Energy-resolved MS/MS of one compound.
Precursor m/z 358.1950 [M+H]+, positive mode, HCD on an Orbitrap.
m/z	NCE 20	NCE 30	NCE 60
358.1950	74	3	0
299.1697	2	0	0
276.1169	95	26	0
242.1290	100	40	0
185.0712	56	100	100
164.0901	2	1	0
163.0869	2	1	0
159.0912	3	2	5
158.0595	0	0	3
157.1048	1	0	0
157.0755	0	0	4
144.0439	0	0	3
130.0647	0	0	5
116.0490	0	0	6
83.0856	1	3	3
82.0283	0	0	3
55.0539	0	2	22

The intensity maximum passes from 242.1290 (C14H16N3O+) at low energy to 185.0712 (C11H9N2O+) at high energy.
Key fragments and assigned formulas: 276.1169 C14H18N3OS+, 242.1290 C14H16N3O+, 185.0712 C11H9N2O+, 55.0539 C4H7+. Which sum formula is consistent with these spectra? C20H27N3OS. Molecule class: Azoles / Pyrazoles. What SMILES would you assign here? Cc1cc(C(=O)NCCCSC2CCCCC2)n(-c2ccccc2)n1. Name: N-[3-(CYCLOHEXYLSULFANYL)PROPYL]-3-METHYL-1-PHENYL-1H-PYRAZOLE-5-CARBOXAMIDE.
